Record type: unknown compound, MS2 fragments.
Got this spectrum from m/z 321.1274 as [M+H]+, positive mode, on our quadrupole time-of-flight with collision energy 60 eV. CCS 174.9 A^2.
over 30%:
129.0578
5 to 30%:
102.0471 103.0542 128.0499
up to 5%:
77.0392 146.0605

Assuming [M+H]+, what neutral mass results? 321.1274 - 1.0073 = 320.1201 Da.
Taking C16H20N2O3S from the 55 candidates at 10 ppm (+2.1 ppm error, RDBE 8).
MS2 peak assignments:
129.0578 C9H7N+, loss of C7H14NO3S
128.0499 C9H6N+, loss of C7H15NO3S
77.0392 C6H5+, loss of C10H16N2O3S; phenyl
Best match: O=S(=O)(c1cccc2ncccc12)N1CCCCC(CO)C1 [C16H20N2O3S]
